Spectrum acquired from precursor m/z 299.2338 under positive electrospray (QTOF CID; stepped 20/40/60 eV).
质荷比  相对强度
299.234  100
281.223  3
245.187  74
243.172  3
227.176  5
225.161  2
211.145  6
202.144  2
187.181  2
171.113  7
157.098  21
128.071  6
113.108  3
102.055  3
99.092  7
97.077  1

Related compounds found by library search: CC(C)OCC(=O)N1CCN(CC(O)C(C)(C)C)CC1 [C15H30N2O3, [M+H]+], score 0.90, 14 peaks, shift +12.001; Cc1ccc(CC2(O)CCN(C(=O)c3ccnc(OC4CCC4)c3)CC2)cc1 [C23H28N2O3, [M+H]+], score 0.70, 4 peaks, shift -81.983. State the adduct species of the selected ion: [M+H]+. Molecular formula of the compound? C16H30N2O3. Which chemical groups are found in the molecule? amide, alcohol, tertiary amine, piperazine. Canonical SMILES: CC(C)(C)C(O)CN1CCN(C(=O)COCC2CC2)CC1. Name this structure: 2-(cyclopropylmethoxy)-1-[4-(2-hydroxy-3,3-dimethylbutyl)piperazin-1-yl]ethan-1-one.
